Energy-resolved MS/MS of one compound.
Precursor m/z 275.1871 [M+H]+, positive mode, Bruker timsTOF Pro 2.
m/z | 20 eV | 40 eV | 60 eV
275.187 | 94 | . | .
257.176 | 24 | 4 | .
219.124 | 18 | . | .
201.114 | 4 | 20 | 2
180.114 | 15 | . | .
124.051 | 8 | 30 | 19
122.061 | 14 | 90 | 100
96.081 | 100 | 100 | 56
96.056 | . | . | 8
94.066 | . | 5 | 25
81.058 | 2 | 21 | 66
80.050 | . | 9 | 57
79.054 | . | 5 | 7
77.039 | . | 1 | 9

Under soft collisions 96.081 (C6H10N+) leads; under hard collisions 122.061 (C7H8NO+) leads.
Elemental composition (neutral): C15H22N4O. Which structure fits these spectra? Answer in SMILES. CCC(C)n1nc(NC(=O)c2ccc(C)n2C)cc1C.
